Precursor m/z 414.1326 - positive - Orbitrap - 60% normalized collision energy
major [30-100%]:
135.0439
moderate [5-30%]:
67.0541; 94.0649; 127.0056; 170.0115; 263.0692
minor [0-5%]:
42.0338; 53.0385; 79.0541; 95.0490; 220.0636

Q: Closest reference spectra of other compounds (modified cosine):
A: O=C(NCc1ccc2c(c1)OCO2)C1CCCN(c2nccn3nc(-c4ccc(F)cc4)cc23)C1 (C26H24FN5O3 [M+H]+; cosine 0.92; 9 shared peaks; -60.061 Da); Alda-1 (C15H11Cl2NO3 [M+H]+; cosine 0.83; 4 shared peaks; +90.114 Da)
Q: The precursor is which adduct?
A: [M+H]+
Q: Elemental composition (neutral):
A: C20H20ClN5O3
Q: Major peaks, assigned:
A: 263.0692 C12H12ClN4O+; 135.0439 C8H7O2+; 94.0649 C6H8N+; 79.0541 C6H7+; 67.0541 C5H7+
Q: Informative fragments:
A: 135.0439 = methylenedioxybenzyl or methoxybenzoyl
Q: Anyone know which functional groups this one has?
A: amide; benzene ring; pyridine; piperidine; aryl chloride
Q: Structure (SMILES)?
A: O=C(NCc1ccc2c(c1)OCO2)C1CCCN(c2nnc3c(Cl)cccn23)C1
Q: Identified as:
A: N-[(2H-1,3-BENZODIOXOL-5-YL)METHYL]-1-{8-CHLORO-[1,2,4]TRIAZOLO[4,3-A]PYRIDIN-3-YL}PIPERIDINE-3-CARBOXAMIDE
